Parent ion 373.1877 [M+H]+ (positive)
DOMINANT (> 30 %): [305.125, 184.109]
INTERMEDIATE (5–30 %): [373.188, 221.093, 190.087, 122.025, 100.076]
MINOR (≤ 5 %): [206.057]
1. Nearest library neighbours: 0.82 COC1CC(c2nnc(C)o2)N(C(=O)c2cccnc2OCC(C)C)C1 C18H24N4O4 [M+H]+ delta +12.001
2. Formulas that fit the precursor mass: C13H30Cl2N6O2 (-0.8 ppm), C18H32Cl2F2O (+1.6 ppm), C19H24N4O4 (+1.8 ppm), C13H26F2N4O6 (-4.3 ppm), C12H29N4O7P (+8.2 ppm); 73 CHNOPSFCl formulas within 10 ppm
3. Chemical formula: C19H24N4O4
4. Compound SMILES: COC1CC(c2nnc(C)o2)N(C(=O)c2ccc(OC3CCCC3)nc2)C1
5. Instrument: Bruker timsTOF Pro 2
6. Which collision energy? 20 eV
7. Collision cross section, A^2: 194.4
